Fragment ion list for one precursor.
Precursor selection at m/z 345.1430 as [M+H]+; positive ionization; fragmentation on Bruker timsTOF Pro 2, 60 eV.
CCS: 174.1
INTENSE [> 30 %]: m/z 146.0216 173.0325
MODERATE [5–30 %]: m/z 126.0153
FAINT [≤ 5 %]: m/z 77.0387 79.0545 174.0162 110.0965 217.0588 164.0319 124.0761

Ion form [M+H]+; neutral M computed as 345.1430 - 1.0073 = 344.1357.
The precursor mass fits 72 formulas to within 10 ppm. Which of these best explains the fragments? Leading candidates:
C12H21N6O4P -1.4 ppm, 100%
C13H21ClN6O3 -1.9 ppm, 100%
C16H19F3N2O3 +2.8 ppm, 100%
C14H16N8O3 +3.4 ppm, 100%
C14H24N4O2S2 +4.8 ppm, 100%
The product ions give C16H19F3N2O3 and C14H16N8O3 the same support; formula: C16H19F3N2O3 (+2.8 ppm, RDBE 7).
The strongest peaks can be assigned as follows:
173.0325 C7H4F3N2+, loss of C9H16O3
146.0216 C6H3F3N+, loss of C10H17NO3
126.0153 C6H2F2N+, loss of C10H18FNO3
79.0545 C6H7+, loss of C10H13F3N2O3
77.0387 C6H5+, loss of C10H15F3N2O3
Substructure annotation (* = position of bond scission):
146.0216 *c1ccc(C(F)(F)F)cn1
It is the C16H19F3N2O3 compound drawn as COC1CCC2OCCN(C(=O)c3ccc(C(F)(F)F)cn3)C2C1.
